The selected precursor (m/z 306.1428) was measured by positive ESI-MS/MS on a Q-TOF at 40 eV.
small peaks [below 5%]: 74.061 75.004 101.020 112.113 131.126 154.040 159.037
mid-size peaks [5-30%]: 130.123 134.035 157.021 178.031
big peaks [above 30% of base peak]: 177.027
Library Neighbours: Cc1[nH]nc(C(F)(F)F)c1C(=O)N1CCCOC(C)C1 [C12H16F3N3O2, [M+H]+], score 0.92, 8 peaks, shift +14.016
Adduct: [M+H]+
Formula: C13H18F3N3O2
Fragments: 177.027 C6H4F3N2O+; 134.035 C6H4N3O+; 130.123 C7H16NO+
Rdbe: 5
Smiles: CCCC1CN(C(=O)c2c(C(F)(F)F)n[nH]c2C)CCO1
